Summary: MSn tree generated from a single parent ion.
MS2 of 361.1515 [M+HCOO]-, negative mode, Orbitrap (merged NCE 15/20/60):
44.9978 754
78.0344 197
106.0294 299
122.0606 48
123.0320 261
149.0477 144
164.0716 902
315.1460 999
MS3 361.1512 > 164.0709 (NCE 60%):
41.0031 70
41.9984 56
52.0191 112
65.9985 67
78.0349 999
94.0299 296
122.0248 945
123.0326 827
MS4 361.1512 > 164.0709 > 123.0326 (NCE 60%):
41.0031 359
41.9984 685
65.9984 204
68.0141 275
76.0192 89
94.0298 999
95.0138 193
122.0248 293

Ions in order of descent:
C17H21N4O5- -(C8H11N3O3)-> C9H10NO2- -(C3H5)-> C6H5NO2-
Formula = C16H20N4O3
Smiles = n1(C)cc(NC(=O)Nc2ccc3c(c2)OC(C)(C)O3)c(CC)n1
Name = 1-(2,2-dimethyl-1,3-dioxaindan-5-yl)-3-(3-ethyl-1-methyl-1H-pyrazol-4-yl)urea
